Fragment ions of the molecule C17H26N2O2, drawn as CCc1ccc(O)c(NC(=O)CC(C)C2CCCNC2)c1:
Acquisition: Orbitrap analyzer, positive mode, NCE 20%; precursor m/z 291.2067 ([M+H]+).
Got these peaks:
154.1225:100 291.2068:43 273.1962:13 110.0964:12 138.0914:2
